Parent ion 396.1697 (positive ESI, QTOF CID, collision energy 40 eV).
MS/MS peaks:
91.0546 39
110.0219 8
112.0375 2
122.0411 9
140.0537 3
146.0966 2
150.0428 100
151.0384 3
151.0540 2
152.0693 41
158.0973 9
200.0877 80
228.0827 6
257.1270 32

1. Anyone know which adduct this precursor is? [M+H]+
2. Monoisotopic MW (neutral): 395.1621
3. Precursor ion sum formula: C20H22F4N3O+
4. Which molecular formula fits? C20H21F4N3O
5. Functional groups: amide, secondary amine, tertiary amine, benzene ring, pyrrolidine, trifluoromethyl, aryl fluoride
6. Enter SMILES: O=C(Nc1ccc(F)cc1)C(NC1CCN(CC(F)(F)F)C1)c1ccccc1
